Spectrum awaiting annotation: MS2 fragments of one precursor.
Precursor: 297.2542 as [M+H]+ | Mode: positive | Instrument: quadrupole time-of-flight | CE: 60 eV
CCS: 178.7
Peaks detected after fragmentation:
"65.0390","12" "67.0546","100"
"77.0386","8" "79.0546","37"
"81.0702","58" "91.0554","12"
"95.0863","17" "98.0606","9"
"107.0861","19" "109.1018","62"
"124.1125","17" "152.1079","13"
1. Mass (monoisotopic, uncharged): 296.2464
2. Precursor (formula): C17H33N2O2+
3. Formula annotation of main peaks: 109.1018 C8H13+, 107.0861 C8H11+, 81.0702 C6H9+, 79.0546 C6H7+, 67.0546 C5H7+
4. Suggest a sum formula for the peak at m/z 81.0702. C6H9+
5. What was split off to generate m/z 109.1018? C9H20N2O2
6. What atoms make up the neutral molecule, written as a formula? C17H32N2O2
7. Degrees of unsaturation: 3
8. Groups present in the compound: alcohol, urea, pyrrolidine
9. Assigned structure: CC(C)CC(CCO)CNC(=O)N1CCC2CCCCC21
